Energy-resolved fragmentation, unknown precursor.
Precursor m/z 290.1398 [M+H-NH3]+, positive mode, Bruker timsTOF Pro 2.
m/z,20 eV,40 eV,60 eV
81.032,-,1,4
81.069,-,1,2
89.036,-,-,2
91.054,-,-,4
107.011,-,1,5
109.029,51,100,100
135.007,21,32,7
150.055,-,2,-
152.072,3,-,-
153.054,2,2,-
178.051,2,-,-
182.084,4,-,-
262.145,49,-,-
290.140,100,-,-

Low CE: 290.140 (C16H20NO4+) most intense. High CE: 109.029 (C6H5O2+) most intense.
Question: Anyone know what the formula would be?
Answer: C16H22N2O4
Question: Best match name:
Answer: 2-[3-(6-cyclobutyl-1,4-oxazepane-4-carbonyl)furan-2-yl]acetamide
Question: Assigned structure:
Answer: C1(C2COCCN(C(=O)c3ccoc3CC(N)=O)C2)CCC1
